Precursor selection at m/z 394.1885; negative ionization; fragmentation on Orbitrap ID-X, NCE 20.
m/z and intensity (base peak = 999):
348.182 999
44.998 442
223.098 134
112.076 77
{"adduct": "[M+HCOO]-", "neutral_losses": "CH2O2 (formic acid from the adduct) to 348.182", "formula": "C20H23N5O", "smiles": "Cc1ccc(-c2nc3cnccn3c2NCCC(=O)NCC2CC2)cc1", "name": "N-(CYCLOPROPYLMETHYL)-3-{[2-(4-METHYLPHENYL)IMIDAZO[1,2-A]PYRAZIN-3-YL]AMINO}PROPANAMIDE"}
